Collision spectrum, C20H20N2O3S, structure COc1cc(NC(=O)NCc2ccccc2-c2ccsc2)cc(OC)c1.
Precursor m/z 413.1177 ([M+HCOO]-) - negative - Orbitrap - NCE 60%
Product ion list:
44.9977(100.0)
137.0474(71.3)
152.0708(79.2)
186.0374(4.1) "C11H8NS-"
